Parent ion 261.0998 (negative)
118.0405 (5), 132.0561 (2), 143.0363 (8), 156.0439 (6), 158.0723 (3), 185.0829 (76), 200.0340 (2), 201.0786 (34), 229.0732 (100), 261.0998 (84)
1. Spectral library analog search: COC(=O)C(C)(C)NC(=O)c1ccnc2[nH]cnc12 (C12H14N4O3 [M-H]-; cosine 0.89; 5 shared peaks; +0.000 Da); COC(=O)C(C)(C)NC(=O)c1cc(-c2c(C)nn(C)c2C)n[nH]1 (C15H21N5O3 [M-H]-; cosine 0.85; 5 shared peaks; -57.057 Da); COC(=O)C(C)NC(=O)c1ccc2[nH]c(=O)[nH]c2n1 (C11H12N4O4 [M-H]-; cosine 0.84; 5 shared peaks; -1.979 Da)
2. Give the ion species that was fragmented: [M-H]-
3. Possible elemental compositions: C7H17F3N4OS (-1.7 ppm), C12H14N4O3 (+1.9 ppm), C10H16F2N4S (+2.7 ppm); 16 CHNOPSFCl formulas within 10 ppm
4. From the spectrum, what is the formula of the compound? C12H14N4O3
5. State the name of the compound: methyl 2-({3H-imidazo[4,5-b]pyridin-7-yl}formamido)butanoate
6. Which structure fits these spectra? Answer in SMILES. CCC(NC(=O)c1ccnc2[nH]cnc12)C(=O)OC
7. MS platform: Bruker timsTOF Pro 2
8. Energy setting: 20 eV
9. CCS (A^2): 160.7
